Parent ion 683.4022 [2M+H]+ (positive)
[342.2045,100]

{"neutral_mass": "341.1964", "formula": "C17H23N7O", "fragments": "342.2045 C17H24N7O+", "instrument": "Bruker timsTOF Pro 2", "collision_energy": "20 eV", "ccs": "284.5"}
